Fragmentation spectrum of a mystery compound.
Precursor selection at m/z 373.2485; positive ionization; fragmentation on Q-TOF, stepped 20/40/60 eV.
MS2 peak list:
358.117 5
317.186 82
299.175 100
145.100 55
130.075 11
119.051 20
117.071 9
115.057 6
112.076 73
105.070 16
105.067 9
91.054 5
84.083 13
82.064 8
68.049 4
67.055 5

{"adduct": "[M+H]+", "formula": "C22H32N2O3", "smiles": "Cc1ccccc1C1CCCN1C(=O)C1CCN(C(=O)OC(C)(C)C)CC1"}
